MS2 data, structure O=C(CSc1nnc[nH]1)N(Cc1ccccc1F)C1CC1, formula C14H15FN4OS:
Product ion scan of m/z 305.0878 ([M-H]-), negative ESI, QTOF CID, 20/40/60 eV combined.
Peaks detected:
large (>30%)	98.990 / 99.997 [C2H2N3S-] / 111.998 [C3H2N3S-] / 139.992 [C4H2N3OS-]
medium (5-30%)	70.984 / 305.088 [C14H14FN4OS-]
small (<5%)	68.025 [C2H2N3-] / 112.982
